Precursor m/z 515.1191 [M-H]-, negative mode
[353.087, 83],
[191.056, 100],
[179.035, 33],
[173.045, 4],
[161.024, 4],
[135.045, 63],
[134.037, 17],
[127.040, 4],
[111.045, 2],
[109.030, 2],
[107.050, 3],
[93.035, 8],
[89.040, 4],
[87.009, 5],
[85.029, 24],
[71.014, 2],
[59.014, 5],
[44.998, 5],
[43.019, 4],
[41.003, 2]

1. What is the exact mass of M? 516.1268
2. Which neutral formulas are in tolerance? C17H25ClF3N6O5P (-0.2 ppm), C14H28F3N4O9PS (-0.6 ppm), C25H24O12 (-0.8 ppm), C19H33O10PS2 (+2.1 ppm), C17H28ClF2N6O4PS (-4.5 ppm); 286 CHNOPSFCl formulas within 5 ppm
3. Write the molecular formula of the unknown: C25H24O12
4. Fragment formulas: 353.087 C16H17O9-, 191.056 C7H11O6-, 179.035 C9H7O4-, 135.045 C8H7O2-, 134.037 C8H6O2-, 93.035 C6H5O-, 85.029 C4H5O2-, 59.014 C2H3O2-
5. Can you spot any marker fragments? 191.056 = quinate, 179.035 = caffeate, 59.014 = acetate or sugar cross-ring ion
6. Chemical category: Alcohols and polyols
7. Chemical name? Dicaffeoylquinic acid
8. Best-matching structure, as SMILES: O=C(C=Cc1ccc(O)c(O)c1)OC1CC(O)(C(=O)O)CC(OC(=O)C=Cc2ccc(O)c(O)c2)C1O
9. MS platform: Orbitrap ID-X, MSn scans merged into one pseudo-MS2
10. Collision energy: merged NCE 20/30/40/60
